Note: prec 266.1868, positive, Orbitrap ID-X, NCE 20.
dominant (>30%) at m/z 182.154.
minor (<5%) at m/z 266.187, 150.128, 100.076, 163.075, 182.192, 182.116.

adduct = [M+H]+
neutral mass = 265.1790
formula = C14H23N3O2
groups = methoxy, tertiary amine, pyrrolidine
smiles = COC1CC(c2nnc(C)o2)N(CC2CCCC2)C1
